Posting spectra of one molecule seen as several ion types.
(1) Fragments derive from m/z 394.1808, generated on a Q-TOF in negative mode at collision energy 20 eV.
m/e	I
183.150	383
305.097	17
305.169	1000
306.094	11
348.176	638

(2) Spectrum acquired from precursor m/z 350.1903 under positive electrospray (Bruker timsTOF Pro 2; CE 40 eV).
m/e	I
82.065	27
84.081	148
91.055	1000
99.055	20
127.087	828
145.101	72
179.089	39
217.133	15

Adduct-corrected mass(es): 349.1826 from 394.1808 as [M+HCOO]-; 349.1830 from 350.1903 as [M+H]+.
Q: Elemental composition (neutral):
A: C18H27N3O2S
Q: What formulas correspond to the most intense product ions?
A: from the [M+H]+ precursor, 179.089 C11H15S+; 127.087 C6H11N2O+; 91.055 C7H7+; 84.081 C5H10N+
Q: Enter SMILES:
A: CC(C)C(SCc1ccccc1)C(=O)NC1CCN(C(N)=O)CC1
